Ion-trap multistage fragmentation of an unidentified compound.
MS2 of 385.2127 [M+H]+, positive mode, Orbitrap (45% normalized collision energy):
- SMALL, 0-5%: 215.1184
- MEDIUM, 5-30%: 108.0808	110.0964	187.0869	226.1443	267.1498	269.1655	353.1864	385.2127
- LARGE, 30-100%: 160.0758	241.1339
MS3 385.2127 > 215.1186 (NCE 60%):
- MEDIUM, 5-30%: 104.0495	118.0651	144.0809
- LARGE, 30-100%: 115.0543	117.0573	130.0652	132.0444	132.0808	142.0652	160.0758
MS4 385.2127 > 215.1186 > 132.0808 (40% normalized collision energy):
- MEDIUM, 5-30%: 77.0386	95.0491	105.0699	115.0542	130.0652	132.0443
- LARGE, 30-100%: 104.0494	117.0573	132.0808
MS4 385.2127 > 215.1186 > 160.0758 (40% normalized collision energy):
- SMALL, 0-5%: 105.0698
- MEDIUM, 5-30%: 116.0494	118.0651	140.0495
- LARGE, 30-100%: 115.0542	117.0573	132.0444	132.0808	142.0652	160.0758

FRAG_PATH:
C22H29N2O4+ -(C9H14O3)-> C13H15N2O+ -(C4H5NO)-> C9H10N+
C22H29N2O4+ -(C9H14O3)-> C13H15N2O+ -(C3H5N)-> C10H10NO+
Q: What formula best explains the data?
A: C22H28N2O4
Q: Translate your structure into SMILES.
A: CCC1CN2CCC3(C(=O)Nc4ccccc43)C2CC1C(=COC)C(=O)OC
